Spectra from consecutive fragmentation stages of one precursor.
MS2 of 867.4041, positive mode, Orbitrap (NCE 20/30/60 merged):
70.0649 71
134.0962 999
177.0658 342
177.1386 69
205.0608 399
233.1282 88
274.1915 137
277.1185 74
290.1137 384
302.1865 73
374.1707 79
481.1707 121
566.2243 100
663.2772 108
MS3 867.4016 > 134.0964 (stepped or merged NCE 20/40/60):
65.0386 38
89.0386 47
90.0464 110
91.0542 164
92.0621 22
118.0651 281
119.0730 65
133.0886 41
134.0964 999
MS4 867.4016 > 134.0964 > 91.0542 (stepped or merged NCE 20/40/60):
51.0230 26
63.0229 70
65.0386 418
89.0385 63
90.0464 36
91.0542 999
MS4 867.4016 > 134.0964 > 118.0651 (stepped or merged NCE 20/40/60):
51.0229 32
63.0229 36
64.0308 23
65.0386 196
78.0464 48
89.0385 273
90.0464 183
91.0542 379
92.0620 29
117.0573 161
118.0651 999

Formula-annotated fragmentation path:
C45H55N8O10+ -(C36H43N7O10)-> C9H12N+ -(C2H5N)-> C7H7+
C45H55N8O10+ -(C36H43N7O10)-> C9H12N+ -(CH4)-> C8H8N+
- Identify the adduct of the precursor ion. [M+H]+
- What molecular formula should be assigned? C45H54N8O10
- Class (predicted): Organic acids and derivatives > Peptidomimetics > Depsipeptides
- Proposed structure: CCC1NC(=O)C(NC(=O)c2ncccc2O)C(C)OC(=O)C(c2ccccc2)NC(=O)C2CC(=O)CCN2C(=O)C(Cc2ccc(N(C)C)cc2)N(C)C(=O)C2CCCN2C1=O
- Which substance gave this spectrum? Pristinamycin IA
